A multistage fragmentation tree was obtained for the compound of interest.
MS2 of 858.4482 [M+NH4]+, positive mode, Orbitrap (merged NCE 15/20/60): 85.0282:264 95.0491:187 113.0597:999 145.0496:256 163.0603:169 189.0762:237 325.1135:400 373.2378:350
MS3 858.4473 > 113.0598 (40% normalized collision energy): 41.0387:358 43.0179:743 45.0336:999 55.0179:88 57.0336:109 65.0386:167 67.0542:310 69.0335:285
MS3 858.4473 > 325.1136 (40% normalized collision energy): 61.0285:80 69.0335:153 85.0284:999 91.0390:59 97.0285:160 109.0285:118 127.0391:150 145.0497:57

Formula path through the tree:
C42H68NO17+ -(C36H59NO15)-> C6H9O2+
C42H68NO17+ -(C30H47NO7)-> C12H21O10+
Neutral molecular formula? C42H64O17. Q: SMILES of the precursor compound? COC1CC(OC2CCC3(C)C(=CCC4C3CCC3(C)C(C5=CC(=O)OC5)CCC43O)C2)OC(C)C1OC1OC(COC2OC(CO)C(O)C(O)C2O)C(O)C(O)C1O.
